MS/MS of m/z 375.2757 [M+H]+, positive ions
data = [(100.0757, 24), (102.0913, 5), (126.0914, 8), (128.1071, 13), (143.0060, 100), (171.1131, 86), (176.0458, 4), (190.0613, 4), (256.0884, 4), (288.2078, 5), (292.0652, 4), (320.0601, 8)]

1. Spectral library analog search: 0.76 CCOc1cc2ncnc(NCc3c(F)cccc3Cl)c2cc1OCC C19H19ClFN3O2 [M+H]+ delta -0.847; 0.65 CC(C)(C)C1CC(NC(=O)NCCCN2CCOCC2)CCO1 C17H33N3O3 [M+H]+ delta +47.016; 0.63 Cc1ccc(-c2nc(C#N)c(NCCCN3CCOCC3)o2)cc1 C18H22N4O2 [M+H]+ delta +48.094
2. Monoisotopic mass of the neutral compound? 374.2682
3. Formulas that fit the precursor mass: C21H34N4O2 (+0.7 ppm), C14H34N10S (-1.2 ppm), C16H35ClN8 (+2.9 ppm), C16H34F4N4O (+4.1 ppm), C20H39ClN2O2 (-4.2 ppm); 11 CHNOPSFCl formulas within 5 ppm
4. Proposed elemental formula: C21H34N4O2
5. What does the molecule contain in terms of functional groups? tertiary amine; nitrile; morpholine
6. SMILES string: CCCCC1CCC(c2nc(C#N)c(NCCCN3CCOCC3)o2)CC1
7. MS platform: Orbitrap ID-X
8. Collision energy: NCE 60%
